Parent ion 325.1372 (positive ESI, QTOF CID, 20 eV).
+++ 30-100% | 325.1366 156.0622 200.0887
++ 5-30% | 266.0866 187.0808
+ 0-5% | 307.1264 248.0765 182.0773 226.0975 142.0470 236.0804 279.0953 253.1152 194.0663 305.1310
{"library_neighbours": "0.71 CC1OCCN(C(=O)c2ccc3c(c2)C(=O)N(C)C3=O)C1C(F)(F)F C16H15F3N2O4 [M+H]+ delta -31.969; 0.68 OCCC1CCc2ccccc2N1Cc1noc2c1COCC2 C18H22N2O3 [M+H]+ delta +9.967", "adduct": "[M+H]+", "candidate_formulas": "C16H18F2N2O3 (+4.2 ppm), C10H20N4O8 (+5.6 ppm), C14H26FO3PS (-7.7 ppm), C15H26ClFO2S (-8.3 ppm); 50 CHNOPSFCl formulas within 10 ppm", "formula": "C16H18F2N2O3", "fragments": "307.1264 C16H17F2N2O2+, 266.0866 C13H12F2N2O2+, 248.0765 C13H10F2N2O+, 200.0887 C10H12F2NO+, 187.0808 C9H11F2NO+, 182.0773 C10H10F2N+, 156.0622 C8H8F2N+", "neutral_losses": "H2O (water) to 307.1264", "smiles": "N(CCCO)(Cc1noc2c1COCC2)c1ccc(F)c(F)c1"}
